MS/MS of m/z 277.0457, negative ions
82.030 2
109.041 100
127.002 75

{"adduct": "[M-H]-", "neutral_mass": "278.0525", "candidate_formulas": "C14H15O2PS (-0.2 ppm), C13H11FN2O2S (+1.6 ppm), C12H10N2O6 (-3.3 ppm); 49 CHNOPSFCl formulas within 10 ppm", "formula": "C13H11FN2O2S", "smiles": "O=C(CSc1ccc(F)cc1)Nc1ncccc1O", "name": "2-[(4-fluorophenyl)sulfanyl]-N-(3-hydroxypyridin-2-yl)acetamide", "instrument": "Bruker timsTOF Pro 2", "collision_energy": "40 eV", "ccs": "159.3"}
